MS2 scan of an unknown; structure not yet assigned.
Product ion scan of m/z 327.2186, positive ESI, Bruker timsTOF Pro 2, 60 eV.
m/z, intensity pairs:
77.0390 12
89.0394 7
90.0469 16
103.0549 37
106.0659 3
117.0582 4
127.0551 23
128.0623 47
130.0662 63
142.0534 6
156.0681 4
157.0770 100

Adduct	[M+H]+
Formula	C19H26N4O
Groups	tertiary amine, benzene ring, morpholine, pyrrolidine, pyrazole
Smiles	CC1C(N2CCOCC2)CCN1Cc1ccc(-n2cccn2)cc1
